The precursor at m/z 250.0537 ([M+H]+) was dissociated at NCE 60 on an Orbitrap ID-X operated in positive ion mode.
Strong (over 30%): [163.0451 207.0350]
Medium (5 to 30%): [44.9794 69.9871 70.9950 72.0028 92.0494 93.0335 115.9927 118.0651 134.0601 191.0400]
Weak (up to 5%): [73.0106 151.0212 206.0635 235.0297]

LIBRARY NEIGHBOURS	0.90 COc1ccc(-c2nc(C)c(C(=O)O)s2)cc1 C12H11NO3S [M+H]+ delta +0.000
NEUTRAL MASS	249.0460
CANDIDATE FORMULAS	C10H5F2N5O (+0.8 ppm), C6H10F3NO6 (+1.6 ppm), C12H11NO3S (+1.8 ppm); 8 CHNOPSFCl formulas within 5 ppm
FORMULA	C12H11NO3S
FRAGMENTS	207.0350 C10H9NO2S+; 206.0635 C11H12NOS+; 191.0400 C10H9NOS+; 163.0451 C9H9NS+; 93.0335 C6H5O+
NEUTRAL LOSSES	CO2 (carbon dioxide) to 206.0635
SMILES	COc1cccc(-c2nc(C)c(C(=O)O)s2)c1
